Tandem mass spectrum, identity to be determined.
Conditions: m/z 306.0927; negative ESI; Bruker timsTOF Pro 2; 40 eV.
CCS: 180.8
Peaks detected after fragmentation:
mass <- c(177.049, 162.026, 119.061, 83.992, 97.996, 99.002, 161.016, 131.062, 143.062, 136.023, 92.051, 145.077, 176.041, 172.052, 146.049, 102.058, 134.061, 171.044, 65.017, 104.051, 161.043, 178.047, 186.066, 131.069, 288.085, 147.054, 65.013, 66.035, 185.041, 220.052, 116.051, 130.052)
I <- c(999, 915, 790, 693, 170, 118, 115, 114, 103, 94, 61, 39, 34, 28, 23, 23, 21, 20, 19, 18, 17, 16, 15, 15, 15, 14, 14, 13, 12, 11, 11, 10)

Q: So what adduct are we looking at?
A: [M-H]-
Q: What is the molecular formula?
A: C14H17N3O3S
Q: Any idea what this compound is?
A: 4-{[2,5-dimethyl-1-(1,3-thiazol-2-yl)-1H-pyrrol-3-yl]formamido}butanoic acid
Q: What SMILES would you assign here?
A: C(=O)(O)CCCNC(=O)c1cc(C)n(-c2nccs2)c1C
